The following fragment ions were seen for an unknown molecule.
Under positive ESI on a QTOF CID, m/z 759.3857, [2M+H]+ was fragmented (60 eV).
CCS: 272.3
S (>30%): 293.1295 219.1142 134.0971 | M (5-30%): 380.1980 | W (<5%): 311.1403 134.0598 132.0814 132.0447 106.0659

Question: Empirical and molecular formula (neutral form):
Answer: C22H25N3O3
Question: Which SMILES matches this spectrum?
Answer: CC1Cc2ccccc2N1C(=O)CNc1cccc(C(=O)N2CCOCC2)c1
